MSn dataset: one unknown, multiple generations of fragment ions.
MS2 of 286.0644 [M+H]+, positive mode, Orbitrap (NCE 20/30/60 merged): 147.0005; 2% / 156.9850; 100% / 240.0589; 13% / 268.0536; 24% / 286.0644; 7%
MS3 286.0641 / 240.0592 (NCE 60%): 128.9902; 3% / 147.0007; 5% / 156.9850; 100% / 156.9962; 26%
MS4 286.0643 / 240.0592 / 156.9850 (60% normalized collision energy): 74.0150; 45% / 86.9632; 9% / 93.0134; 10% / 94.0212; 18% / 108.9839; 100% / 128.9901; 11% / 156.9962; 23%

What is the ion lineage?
C13H14ClFNO3+, minus CH2O2 gives C12H12ClFNO+, minus C5H9N gives C7H3ClFO+
FORMULA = C13H13ClFNO3
SMILES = O=C(O)C1CCCN(C(=O)c2c(F)cccc2Cl)C1
NAME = 1-(2-chloro-6-fluorobenzoyl)piperidine-3-carboxylic acid
